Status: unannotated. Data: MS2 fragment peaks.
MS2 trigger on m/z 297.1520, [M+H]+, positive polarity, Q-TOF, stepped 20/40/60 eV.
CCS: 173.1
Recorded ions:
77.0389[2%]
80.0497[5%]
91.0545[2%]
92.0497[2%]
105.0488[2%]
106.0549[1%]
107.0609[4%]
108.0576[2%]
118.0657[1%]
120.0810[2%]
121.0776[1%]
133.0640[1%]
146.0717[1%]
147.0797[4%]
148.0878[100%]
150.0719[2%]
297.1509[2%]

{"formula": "C17H17FN4", "name": "7-fluoro-1-({3-methyl-1H-pyrazolo[3,4-b]pyridin-5-yl}methyl)-1,2,3,4-tetrahydroquinoline", "smiles": "Cc1n[nH]c2ncc(CN3CCCc4ccc(F)cc43)cc12"}
